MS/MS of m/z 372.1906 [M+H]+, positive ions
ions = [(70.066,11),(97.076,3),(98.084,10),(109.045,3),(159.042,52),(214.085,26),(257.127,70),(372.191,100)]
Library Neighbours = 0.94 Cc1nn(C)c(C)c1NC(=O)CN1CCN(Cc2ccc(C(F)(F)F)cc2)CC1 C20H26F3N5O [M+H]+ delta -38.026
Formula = C18H24F3N3O2
Smiles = O=C(CN1CCN(Cc2cccc(C(F)(F)F)c2)CC1)N1CCOCC1
Instrument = Bruker timsTOF Pro 2
Collision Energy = stepped 20/40/60 eV
Ccs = 185.1
